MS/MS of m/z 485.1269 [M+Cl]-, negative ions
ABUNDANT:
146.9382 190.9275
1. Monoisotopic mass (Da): 450.1571
2. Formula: C23H23ClN6O2
3. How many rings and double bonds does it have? 15
4. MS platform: Orbitrap ID-X
5. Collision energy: NCE 30
